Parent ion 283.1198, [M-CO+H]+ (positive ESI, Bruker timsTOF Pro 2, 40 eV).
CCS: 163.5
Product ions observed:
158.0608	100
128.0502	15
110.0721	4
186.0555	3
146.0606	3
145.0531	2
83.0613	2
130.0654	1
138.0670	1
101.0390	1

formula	C15H19ClN2O3
smiles	O=C(c1cc(C)c(Cl)cc1C)N1CC(OC)CC1C(N)=O
name	(2S,4S)-1-(4-chloro-2,5-dimethylbenzoyl)-4-methoxypyrrolidine-2-carboxamide
